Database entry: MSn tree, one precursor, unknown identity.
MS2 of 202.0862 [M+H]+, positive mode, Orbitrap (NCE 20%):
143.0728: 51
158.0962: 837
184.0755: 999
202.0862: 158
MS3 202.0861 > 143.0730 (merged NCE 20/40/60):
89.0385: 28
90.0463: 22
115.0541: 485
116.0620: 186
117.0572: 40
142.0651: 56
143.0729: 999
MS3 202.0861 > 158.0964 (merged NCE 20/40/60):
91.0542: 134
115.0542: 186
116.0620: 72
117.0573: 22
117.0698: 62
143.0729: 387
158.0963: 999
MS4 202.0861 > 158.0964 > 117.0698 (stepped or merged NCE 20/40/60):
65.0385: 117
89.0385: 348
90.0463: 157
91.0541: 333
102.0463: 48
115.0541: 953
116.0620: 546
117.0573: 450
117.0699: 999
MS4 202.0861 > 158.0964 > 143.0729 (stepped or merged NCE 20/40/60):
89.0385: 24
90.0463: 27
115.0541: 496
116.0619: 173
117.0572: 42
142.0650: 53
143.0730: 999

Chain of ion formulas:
C12H12NO2+ -(C2H3O2)-> C10H9N+
C12H12NO2+ -(CO2)-> C11H12N+ -(C2H3N)-> C9H9+
C12H12NO2+ -(CO2)-> C11H12N+ -(CH3)-> C10H9N+
formula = C12H11NO2
smiles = c1cc(C(=O)O)c(-c2ccccc2)n1C
